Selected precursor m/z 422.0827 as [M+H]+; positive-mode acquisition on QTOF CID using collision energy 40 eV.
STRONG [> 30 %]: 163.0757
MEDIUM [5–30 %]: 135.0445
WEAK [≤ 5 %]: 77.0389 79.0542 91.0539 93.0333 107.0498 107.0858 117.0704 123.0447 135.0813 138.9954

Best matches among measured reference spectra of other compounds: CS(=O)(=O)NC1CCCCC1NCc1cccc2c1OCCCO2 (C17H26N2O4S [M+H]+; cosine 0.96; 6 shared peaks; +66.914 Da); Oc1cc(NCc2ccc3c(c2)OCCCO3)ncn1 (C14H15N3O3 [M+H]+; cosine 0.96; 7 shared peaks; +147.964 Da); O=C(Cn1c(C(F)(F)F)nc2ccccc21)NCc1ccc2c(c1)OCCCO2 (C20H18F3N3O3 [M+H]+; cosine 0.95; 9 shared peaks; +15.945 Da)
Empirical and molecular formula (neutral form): C20H20ClNO5S
Give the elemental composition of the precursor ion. C20H21ClNO5S+
Product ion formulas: 163.0757 C10H11O2+, 135.0445 C8H7O2+, 117.0704 C9H9+
Annotation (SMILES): O=C(NCc1cccc2c1OCCCO2)C1(S(=O)(=O)c2ccc(Cl)cc2)CC1
What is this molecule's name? 1-(4-chlorobenzenesulfonyl)-N-[(3,4-dihydro-2H-1,5-benzodioxepin-6-yl)methyl]cyclopropane-1-carboxamide
